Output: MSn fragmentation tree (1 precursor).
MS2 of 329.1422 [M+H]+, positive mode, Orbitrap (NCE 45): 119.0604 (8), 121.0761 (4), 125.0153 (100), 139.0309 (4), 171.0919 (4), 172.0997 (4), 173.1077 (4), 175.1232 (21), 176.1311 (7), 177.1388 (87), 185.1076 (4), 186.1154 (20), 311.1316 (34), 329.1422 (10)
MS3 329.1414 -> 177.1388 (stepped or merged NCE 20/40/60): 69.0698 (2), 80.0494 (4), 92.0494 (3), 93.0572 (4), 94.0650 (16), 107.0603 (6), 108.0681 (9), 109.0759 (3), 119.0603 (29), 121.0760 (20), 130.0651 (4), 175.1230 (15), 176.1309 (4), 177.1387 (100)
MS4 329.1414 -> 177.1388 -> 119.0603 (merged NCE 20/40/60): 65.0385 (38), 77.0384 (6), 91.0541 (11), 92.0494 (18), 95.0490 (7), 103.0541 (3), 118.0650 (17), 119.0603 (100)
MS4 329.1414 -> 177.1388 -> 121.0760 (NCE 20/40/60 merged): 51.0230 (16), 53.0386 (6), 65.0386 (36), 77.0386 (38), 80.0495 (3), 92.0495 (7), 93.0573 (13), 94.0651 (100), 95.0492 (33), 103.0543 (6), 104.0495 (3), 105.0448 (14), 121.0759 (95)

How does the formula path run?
C19H22ClN2O+ -(C8H5ClO)-> C11H17N2+ -(C4H10)-> C7H7N2+
C19H22ClN2O+ -(C8H5ClO)-> C11H17N2+ -(C4H8)-> C7H9N2+
Formula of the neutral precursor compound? C19H21ClN2O
Resolved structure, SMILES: O=C(Cc1ccc(Cl)cc1)Nc1ccccc1N1CCCCC1
